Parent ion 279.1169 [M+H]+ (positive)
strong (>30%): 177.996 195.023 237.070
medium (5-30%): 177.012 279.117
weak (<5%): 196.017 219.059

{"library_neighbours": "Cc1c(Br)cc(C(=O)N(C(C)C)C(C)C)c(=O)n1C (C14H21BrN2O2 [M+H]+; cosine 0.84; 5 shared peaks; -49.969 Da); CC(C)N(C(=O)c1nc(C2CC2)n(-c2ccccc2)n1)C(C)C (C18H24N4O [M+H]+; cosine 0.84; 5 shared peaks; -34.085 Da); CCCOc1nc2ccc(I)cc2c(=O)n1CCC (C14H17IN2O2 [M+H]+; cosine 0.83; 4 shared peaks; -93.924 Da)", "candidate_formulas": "C14H15F5 (+0.8 ppm), C14H18N2O2S (+2.6 ppm), C16H16F2O2 (-8.0 ppm); 28 CHNOPSFCl formulas within 10 ppm", "formula": "C14H18N2O2S", "fragments": "237.070 C11H13N2O2S+; 195.023 C8H7N2O2S+; 177.996 C8H4NO2S+; 177.012 C8H5N2OS+", "smiles": "s1cc(C(=O)N(C(C)C)C(C)C)nc1-c1ccoc1", "instrument": "Bruker timsTOF Pro 2", "collision_energy": "20 eV", "ccs": "164.2"}
